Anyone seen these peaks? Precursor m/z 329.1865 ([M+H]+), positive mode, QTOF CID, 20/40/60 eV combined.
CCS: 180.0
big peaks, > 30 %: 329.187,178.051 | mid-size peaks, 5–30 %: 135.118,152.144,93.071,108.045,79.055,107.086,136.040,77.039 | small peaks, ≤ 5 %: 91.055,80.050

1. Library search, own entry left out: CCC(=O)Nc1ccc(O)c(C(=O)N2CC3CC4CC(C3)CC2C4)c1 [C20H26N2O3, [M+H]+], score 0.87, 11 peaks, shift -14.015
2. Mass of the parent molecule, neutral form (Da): 328.1787
3. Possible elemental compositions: C19H24N2O3 (+1.6 ppm), C19H24F4 (-6.7 ppm), C16H28N2O3S (-8.7 ppm); 37 CHNOPSFCl formulas within 10 ppm
4. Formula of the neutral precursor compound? C19H24N2O3
5. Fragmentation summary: 178.051 C9H8NO3+, 152.144 C10H18N+, 135.118 C10H15+, 108.045 C6H6NO+, 93.071 C7H9+
6. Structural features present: amide, phenol, benzene ring
7. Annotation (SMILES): N1(C(=O)c2cc(NC(C)=O)ccc2O)CC2CC3CC(C2)CC1C3
